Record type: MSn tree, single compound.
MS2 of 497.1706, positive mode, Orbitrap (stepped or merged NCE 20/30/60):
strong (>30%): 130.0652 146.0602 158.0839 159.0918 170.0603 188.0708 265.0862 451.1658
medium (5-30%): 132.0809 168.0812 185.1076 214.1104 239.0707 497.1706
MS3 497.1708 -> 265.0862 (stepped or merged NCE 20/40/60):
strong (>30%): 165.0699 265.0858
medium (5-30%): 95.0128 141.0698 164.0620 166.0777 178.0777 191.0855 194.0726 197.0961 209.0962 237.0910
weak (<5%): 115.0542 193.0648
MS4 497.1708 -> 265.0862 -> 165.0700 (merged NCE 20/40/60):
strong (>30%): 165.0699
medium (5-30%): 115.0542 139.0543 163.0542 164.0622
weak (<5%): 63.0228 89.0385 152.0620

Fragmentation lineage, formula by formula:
C29H25N2O6+ -(C12H12N2O3)-> C17H13O3+
adduct	[M+H]+
formula	C29H24N2O6
smiles	CC(Oc1ccc2c(-c3ccccc3)cc(=O)oc2c1)C(=O)NC(Cc1c[nH]c2ccccc12)C(=O)O
name	EiM07-19711
